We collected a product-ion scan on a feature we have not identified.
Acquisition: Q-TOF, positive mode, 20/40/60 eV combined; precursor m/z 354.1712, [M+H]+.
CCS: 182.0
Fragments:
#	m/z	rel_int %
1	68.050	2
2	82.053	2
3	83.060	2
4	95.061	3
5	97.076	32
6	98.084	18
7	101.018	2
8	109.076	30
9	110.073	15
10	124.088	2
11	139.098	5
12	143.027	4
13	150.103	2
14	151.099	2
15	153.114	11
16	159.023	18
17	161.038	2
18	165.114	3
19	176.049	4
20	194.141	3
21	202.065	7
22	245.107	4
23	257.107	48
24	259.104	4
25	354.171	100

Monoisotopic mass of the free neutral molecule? 353.1634
Give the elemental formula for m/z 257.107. C10H17N4O2S+
Mass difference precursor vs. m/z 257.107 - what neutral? C4H7N3
Molecular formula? C14H23N7O2S
Functional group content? tertiary amine; sulfonamide; piperazine; imidazole
Translate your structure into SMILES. CCc1nc(CN2CCN(S(=O)(=O)c3cn(C)c(C)n3)CC2)n[nH]1
